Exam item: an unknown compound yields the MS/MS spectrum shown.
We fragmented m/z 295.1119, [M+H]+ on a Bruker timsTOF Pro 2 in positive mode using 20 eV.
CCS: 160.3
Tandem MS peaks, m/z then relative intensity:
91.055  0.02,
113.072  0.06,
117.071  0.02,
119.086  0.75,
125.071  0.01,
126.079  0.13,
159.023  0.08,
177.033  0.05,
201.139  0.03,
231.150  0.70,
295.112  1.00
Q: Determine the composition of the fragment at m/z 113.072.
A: C5H9N2O+
Q: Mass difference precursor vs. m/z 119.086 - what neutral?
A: C5H8N2O3S
Q: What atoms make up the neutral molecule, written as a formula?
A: C14H18N2O3S
Q: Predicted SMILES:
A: Cc1ccc(CCS(=O)(=O)c2ncc(CO)n2C)cc1
